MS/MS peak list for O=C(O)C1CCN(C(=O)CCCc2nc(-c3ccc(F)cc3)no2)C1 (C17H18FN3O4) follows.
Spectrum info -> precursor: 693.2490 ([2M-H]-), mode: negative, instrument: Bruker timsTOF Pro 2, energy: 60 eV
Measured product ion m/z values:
m/z (Th)       rel_int [%]    Ion
114.0555       100            C5H8NO2-
168.0669       2              C8H10NO3-
177.0467       6              C9H6FN2O-
189.0464       4              C10H6FN2O-
346.1203       49             C17H17FN3O4-
Collision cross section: 251.3
